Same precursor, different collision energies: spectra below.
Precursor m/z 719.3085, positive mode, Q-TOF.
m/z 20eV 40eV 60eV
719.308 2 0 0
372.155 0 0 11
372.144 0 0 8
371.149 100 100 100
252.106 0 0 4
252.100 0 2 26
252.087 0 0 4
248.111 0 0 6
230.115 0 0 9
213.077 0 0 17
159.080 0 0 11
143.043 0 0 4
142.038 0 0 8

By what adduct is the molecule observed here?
[2M+Na]+
Note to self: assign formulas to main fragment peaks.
213.077 C11H9N4O+, 159.080 C11H11O+
Q: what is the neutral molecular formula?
C20H20N4O2
What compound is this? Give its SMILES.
Cc1cccc(C2CC2C(=O)N(C)Cc2nc(-c3cccnc3)no2)c1
